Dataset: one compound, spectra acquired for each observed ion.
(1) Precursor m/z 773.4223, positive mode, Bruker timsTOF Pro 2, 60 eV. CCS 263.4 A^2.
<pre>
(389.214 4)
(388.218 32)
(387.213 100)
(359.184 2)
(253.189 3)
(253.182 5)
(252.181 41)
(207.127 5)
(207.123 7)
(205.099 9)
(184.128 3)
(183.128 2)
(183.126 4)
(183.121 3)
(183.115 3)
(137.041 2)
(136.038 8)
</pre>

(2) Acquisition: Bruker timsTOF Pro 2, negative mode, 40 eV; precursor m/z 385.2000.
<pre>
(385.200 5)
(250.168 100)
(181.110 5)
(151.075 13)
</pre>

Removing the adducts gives 386.2075 from 773.4223 as [2M+H]+, 386.2073 from 385.2000 as [M-H]-.
1. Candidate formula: C19H26N6O3
2. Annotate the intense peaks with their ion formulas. from the [2M+H]+ precursor, 387.213 C19H27N6O3+; 205.099 C11H13N2O2+; 183.126 C8H15N4O+
3. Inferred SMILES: Cc1ccnc(O)c1C(=O)N1CCC(N(C)Cc2cc(=O)[nH]c(N(C)C)n2)C1
